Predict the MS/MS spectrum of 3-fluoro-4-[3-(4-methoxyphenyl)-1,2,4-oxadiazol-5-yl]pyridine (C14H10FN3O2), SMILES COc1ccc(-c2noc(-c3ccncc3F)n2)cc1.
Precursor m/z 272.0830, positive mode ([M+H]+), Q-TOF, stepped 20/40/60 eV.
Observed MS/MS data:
ABUNDANT: [97.033 [C5H4FN+]]
LESS ABUNDANT: [272.084 [C14H11FN3O2+], 139.031, 125.028, 124.020, 70.022]
LOW ABUNDANCE: [96.025 [C5H3FN+], 133.040 [C7H5N2O+]]
CCS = 168.3
